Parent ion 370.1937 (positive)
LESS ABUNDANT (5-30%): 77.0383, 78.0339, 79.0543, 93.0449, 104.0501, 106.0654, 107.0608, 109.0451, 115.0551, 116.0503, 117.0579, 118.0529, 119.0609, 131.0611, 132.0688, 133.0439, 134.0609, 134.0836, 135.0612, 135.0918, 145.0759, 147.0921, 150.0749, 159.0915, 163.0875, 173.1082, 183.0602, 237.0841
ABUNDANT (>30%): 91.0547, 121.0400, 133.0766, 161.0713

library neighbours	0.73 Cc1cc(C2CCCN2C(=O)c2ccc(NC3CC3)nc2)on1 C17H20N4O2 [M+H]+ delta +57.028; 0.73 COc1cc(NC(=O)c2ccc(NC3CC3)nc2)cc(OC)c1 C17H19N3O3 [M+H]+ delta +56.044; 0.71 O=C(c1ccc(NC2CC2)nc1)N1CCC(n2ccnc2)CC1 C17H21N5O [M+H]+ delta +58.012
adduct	[M+H]+
formula	C21H24FN3O2
precursor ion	C21H25FN3O2+
diagnostic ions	109.0451 = fluorobenzyl, 77.0383 = phenyl
groups	amide; benzene ring; pyridine; morpholine; aryl fluoride
smiles	c1cc(F)cc(C2(NC(=O)c3ccc(N4CC(C)OC(C)C4)nc3)CC2)c1
name	6-(2,6-dimethylmorpholin-4-yl)-N-[1-(3-fluorophenyl)cyclopropyl]pyridine-3-carboxamide
instrument	Bruker timsTOF Pro 2
collision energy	60 eV
ccs	201.3
